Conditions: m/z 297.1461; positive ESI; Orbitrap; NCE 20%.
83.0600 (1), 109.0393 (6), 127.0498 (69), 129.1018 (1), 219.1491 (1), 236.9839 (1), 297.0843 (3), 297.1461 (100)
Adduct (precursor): [M+H]+
Give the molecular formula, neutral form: C15H16N6O
Q: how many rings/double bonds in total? 11
Elucidated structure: Cc1cc(C)n(-c2ccc(NC(=O)c3cn(C)cn3)cn2)n1
